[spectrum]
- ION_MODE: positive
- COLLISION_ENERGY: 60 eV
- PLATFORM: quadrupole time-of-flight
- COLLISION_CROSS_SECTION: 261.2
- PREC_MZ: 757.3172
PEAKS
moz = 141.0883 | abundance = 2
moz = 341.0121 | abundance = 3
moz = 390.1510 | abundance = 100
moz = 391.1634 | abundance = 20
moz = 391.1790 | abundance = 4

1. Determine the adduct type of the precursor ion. [2M+Na]+
2. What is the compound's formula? C19H21N5O3
3. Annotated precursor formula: C38H42N10NaO6+
4. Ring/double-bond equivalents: 12
